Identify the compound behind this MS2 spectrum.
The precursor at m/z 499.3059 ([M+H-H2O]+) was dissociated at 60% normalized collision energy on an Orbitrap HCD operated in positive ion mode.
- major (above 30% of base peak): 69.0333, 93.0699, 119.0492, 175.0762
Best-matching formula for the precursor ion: C30H43O6+. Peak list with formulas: 119.0492 C8H7O+; 93.0699 C7H9+; 69.0333 C4H5O+. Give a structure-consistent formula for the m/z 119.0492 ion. C8H7O+. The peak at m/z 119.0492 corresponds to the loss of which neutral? C22H36O5. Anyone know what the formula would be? C30H44O7. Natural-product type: Terpenoids / Triterpenoids / Lanostane, Tirucallane and Euphane triterpenoids. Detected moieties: carboxylic acid, ketone, alcohol, steroid-type tetracycle. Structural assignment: CC(CC(=O)CC(C)C1CC(O)C2(C)C3=C(C(=O)CC12C)C1(C)CCC(=O)C(C)(C)C1CC3O)C(=O)O. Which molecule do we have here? Ganoderic acid A.
